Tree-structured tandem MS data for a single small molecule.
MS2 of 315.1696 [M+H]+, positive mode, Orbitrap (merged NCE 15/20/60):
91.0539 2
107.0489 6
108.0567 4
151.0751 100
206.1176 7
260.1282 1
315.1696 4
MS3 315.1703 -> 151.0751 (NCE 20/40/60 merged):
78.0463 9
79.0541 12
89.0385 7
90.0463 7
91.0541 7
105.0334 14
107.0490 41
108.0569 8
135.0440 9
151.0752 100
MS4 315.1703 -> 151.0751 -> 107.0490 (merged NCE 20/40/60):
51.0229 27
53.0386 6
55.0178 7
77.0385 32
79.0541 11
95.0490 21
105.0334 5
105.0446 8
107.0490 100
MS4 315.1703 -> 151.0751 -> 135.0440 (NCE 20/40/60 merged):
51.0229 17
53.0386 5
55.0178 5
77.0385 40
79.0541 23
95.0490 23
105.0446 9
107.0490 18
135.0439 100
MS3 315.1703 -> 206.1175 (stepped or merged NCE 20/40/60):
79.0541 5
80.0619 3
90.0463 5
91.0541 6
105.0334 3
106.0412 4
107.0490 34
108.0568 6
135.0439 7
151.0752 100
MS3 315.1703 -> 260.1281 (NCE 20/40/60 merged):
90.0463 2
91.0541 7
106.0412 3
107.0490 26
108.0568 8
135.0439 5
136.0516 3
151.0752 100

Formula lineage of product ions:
C18H23N2O3+ -(C9H12N2O)-> C9H11O2+ -(C2H4O)-> C7H7O+
C18H23N2O3+ -(C9H12N2O)-> C9H11O2+ -(CH4)-> C8H7O2+
C18H23N2O3+ -(C6H7NO)-> C12H16NO2+
C18H23N2O3+ -(C3H5N)-> C15H18NO3+
Question: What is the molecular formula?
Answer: C18H22N2O3
Question: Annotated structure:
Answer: COc1cccc(CN2CC(Oc3ccnc(C)c3)C2)c1OC
